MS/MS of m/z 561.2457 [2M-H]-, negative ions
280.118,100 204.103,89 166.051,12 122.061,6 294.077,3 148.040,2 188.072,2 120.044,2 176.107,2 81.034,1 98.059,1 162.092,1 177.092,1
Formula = C14H19NO5
Fragments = 280.118 C14H18NO5-; 204.103 C12H14NO2-; 166.051 C8H8NO3-; 122.061 C7H8NO-
Smiles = COC(C)(C)CC(=O)N1CCc2occc2C1C(=O)O
Instrument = Bruker timsTOF Pro 2
Collision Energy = 20/40/60 eV combined
Ccs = 227.8
